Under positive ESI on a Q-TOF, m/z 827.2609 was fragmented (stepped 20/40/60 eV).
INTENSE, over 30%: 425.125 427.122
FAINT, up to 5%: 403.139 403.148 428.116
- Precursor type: [2M+Na]+
- What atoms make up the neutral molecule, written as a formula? C21H23ClN2O4
